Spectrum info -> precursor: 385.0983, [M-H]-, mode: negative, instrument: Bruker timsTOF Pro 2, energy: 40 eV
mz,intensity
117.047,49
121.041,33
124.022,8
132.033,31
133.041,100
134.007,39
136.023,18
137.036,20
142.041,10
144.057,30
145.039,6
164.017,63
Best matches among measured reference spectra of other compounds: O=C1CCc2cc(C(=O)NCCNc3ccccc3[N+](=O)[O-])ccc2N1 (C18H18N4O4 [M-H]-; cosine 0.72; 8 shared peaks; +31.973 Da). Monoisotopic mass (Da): 386.1049. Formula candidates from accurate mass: C18H18N4O4S (+1.8 ppm), C13H24ClF4O4P (+4.9 ppm), C18H15FN4O5 (+7.6 ppm); 164 CHNOPSFCl formulas within 10 ppm. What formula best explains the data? C18H18N4O4S. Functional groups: amide; lactam; aniline nitrogen; nitro; thioether; benzene ring. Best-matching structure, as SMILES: c1cccc2c1N(CC(=O)NCCNc1ccccc1[N+](=O)[O-])C(=O)CS2.
